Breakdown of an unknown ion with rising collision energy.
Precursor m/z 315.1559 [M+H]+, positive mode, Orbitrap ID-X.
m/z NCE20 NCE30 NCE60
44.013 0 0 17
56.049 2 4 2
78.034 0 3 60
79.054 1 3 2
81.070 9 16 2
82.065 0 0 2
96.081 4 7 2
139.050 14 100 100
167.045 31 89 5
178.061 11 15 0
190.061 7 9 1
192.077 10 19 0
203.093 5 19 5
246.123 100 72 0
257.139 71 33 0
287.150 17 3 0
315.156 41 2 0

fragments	246.123 C13H16N3O2+, 192.077 C9H10N3O2+, 178.061 C8H8N3O2+, 81.070 C6H9+, 78.034 C5H4N+, 44.013 CH2NO+
formula	C15H18N6O2
smiles	NC(=O)c1ccc(C(=O)N2CCCC(Cn3ccnn3)C2)nc1
